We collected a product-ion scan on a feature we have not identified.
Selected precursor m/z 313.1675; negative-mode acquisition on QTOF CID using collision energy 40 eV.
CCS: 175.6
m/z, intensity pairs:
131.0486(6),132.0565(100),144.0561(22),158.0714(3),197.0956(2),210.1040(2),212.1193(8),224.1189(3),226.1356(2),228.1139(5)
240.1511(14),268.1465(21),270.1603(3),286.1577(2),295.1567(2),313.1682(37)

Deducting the [M-H]- adduct from the precursor gives 313.1675 + 1.0073 = 314.1748 Da.
28 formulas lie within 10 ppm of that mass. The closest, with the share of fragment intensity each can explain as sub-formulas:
C17H22N4O2 +1.6 ppm, 100%
C14H23FN4O3 -2.0 ppm, 76%
C10H19FN10O +6.5 ppm, 100%
C15H21F3N4 +9.4 ppm, 70%
C12H20F2N8 -9.9 ppm, 83%
Fragment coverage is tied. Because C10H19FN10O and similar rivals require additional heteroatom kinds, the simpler C17H22N4O2 is chosen (+1.6 ppm; RDBE 9).
With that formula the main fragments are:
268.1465 C16H18N3O-, loss of formamide (or NH3 + CO) (CH3NO)
240.1511 C15H18N3-, loss of C2H3NO2
228.1139 C13H14N3O-, loss of C4H7NO
212.1193 C13H14N3-, loss of C4H7NO2
144.0561 C8H6N3-, loss of C9H15NO2
132.0565 C7H6N3-, loss of C10H15NO2
Substructures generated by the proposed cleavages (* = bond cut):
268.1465 *C1CCC(C2CCN(c3nc4ccccc4[nH]3)CC2)O1
240.1511 *CCC(*)C1CCN(c2nc3ccccc3[nH]2)CC1
228.1139 *OC(*)C1CCN(c2nc3ccccc3[nH]2)CC1
212.1193 *C(*)C1CCN(c2nc3ccccc3[nH]2)CC1
Match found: C17H22N4O2 / C1CN(c2nc3ccccc3[nH]2)CCC1C1CCC(C(N)=O)O1
